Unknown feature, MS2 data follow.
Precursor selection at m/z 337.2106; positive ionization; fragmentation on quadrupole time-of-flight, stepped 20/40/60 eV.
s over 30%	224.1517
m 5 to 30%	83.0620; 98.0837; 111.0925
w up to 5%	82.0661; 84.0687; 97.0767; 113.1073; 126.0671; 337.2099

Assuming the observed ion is [M+H]+, M is 337.2106 - 1.0073 = 336.2033 Da.
Searched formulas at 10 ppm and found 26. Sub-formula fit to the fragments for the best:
C11H25FN8O3 -0.1 ppm, 100%
C12H29N6O3P -1.6 ppm, 100%
C14H24N8O2 +3.3 ppm, 100%
C18H28N2O4 -4.7 ppm, 100%
Fragment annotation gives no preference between C14H24N8O2 and C18H28N2O4; C14H24N8O2 is the formula (+3.3 ppm, RDBE 7).
So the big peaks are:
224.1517 C10H18N5O+, loss of C4H7N3O
111.0925 C6H11N2+, loss of C8H14N6O2
98.0837 C5H10N2+, loss of C9H15N6O2
84.0687 C4H8N2+, loss of C10H17N6O2
83.0620 C4H7N2+, loss of C10H18N6O2
Fragment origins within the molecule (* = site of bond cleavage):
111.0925 *CN1CCN(C*)CC1
84.0687 *N1CCN(*)CC1
83.0620 *N1CCN(*)CC1
The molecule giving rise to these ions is CN(C)c1noc(CN2CCN(Cc3nc(N(C)C)no3)CC2)n1 (C14H24N8O2).
